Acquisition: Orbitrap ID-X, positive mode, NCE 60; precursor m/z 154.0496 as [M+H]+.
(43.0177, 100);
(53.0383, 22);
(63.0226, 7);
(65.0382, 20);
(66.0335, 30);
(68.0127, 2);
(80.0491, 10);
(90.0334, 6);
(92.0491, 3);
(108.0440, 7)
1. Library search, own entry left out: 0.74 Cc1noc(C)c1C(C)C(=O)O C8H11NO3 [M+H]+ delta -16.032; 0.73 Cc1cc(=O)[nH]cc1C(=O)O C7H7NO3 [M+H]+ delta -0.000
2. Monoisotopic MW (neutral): 153.0426
3. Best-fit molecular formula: C7H7NO3
4. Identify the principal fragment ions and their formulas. 108.0440 C6H6NO+, 90.0334 C6H4N+, 80.0491 C5H6N+, 66.0335 C4H4N+
5. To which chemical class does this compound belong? Pyridines and derivatives
6. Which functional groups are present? carboxylic acid; pyridine
7. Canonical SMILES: Cc1cc(C(=O)O)cc(=O)[nH]1
